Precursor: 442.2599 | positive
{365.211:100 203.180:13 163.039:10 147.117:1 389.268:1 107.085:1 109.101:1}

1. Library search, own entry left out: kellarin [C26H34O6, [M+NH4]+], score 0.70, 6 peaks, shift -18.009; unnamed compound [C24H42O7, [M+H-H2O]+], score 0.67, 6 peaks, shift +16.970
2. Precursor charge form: [M+NH4]+
3. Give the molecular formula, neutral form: C26H32O5
4. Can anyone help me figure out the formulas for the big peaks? 365.211 C24H29O3+, 203.180 C15H23+, 163.039 C9H7O3+
5. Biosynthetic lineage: Shikimates and Phenylpropanoids; Coumarins; Simple coumarins
6. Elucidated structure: C=C1CCC2C(C)(C)C(OC(C)=O)CCC2(C)C1COc1ccc2ccc(=O)oc2c1
7. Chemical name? Coumarin, 7-((decahydro-6-hydroxy-5,5,8a-trimethyl-2-methylene-1-naphthyl)methoxy)-, acetate
8. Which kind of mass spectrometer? Orbitrap ID-X
9. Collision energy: NCE 20%
